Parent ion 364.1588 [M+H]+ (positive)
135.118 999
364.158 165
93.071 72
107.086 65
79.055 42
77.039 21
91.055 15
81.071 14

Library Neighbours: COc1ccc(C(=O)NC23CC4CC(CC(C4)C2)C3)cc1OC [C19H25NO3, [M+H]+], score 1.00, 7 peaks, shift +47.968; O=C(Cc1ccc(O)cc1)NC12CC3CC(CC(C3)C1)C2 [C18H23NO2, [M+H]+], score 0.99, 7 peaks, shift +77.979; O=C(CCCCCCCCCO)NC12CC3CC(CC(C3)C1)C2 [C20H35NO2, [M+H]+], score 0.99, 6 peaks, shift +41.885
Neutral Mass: 363.1504
Formula: C19H25NO4S
Precursor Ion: C19H26NO4S+
Smiles: CS(=O)(=O)c1ccc(OCC(=O)NC23CC4CC(CC(C4)C2)C3)cc1
Instrument: Bruker timsTOF Pro 2
Collision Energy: stepped 20/40/60 eV
Ccs: 195.6
